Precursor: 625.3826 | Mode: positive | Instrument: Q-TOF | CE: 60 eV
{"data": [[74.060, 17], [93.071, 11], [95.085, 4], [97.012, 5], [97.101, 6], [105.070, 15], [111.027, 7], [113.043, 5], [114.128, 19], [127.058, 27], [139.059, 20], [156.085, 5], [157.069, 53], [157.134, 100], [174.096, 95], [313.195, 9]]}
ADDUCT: [2M+H]+
FORMULA: C16H28N2O2S
SMILES: CCC1(CNC(=O)NC2CCOC3(CCSC3)C2)CCC1
NAME: 3-[(1-ethylcyclobutyl)methyl]-1-{6-oxa-2-thiaspiro[4.5]decan-9-yl}urea
